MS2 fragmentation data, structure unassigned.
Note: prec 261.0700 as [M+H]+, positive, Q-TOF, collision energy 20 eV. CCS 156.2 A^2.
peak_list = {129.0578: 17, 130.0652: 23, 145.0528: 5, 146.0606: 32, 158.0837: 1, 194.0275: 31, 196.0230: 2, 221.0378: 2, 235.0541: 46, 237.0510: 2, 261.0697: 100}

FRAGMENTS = 235.0541 C11H11N2O2S+; 194.0275 C9H8NO2S+; 130.0652 C9H8N+; 129.0578 C9H7N+
FORMULA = C13H12N2O2S
GROUPS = sulfonamide; benzene ring; pyridine; alkyne
SMILES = C#CCN(C)S(=O)(=O)c1cccc2cnccc12
